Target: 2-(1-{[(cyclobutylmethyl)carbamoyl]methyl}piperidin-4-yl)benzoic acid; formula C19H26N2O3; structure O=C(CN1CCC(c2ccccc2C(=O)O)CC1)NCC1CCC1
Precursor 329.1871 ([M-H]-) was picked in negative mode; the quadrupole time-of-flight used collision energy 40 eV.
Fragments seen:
major (> 30 %): 285.1987 [C18H25N2O-]
moderate (5–30 %): 80.0506 [C5H6N-], 141.1027 [C7H13N2O-], 153.1025 [C8H13N2O-], 172.0763 [C11H10NO-], 257.1660 [C16H21N2O-]
minor (≤ 5 %): 126.0916 [C7H12NO-], 167.1173 [C9H15N2O-]
CCS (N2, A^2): 181.9
